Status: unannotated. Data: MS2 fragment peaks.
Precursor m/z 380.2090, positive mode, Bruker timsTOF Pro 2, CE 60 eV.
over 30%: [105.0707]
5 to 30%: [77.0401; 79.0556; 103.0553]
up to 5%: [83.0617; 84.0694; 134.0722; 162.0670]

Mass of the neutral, [M+H]+ basis: 380.2090 - 1.0073 = 379.2017 Da
Entry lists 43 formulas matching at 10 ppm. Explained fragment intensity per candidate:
C21H25N5O2 +2.4 ppm, 100%
C16H26ClN9 +4.6 ppm, 100%
C18H26F5N3 -7.8 ppm, 100%
C19H24F3N5 +8.8 ppm, 100%
Fragment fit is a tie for C21H25N5O2 and C16H26ClN9. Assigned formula C21H25N5O2 (+2.4 ppm, RDBE 12).
Given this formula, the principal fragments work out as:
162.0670 C8H8N3O+, loss of C13H18N2O
105.0707 C8H9+, loss of C13H17N5O2
103.0553 C8H7+, loss of C13H19N5O2
84.0694 C4H8N2+, loss of C17H18N3O2
79.0556 C6H7+, loss of C15H19N5O2
77.0401 C6H5+, loss of C15H21N5O2; phenyl
Everything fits Cc1cc(C(=O)N2CCN(Cc3ccccc3C)CC2)c2c(=O)[nH]n(C)c2n1, a C21H25N5O2 molecule.
